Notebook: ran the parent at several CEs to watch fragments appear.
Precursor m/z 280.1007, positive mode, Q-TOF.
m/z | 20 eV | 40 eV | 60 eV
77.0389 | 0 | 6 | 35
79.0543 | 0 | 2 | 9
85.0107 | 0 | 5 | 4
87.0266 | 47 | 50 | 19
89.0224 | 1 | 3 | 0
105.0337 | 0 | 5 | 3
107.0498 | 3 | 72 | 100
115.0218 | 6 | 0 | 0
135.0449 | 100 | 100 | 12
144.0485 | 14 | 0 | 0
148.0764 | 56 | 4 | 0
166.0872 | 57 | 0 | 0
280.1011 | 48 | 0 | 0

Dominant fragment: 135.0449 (C8H7O2+) at low energy, 107.0498 (C7H7O+) at high energy.
{"adduct": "[M+H]+", "formula": "C14H17NO3S", "smiles": "CN(Cc1ccc(C(=O)O)cc1)C(=O)C1CCSC1"}
